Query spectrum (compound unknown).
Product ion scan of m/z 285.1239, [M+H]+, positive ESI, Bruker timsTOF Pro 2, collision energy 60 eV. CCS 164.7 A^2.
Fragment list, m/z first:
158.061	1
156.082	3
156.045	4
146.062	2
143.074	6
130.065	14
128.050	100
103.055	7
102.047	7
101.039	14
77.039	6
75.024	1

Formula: C16H16N2O3
Smiles: O=C(O)CC1CCCN1C(=O)c1cncc2ccccc12
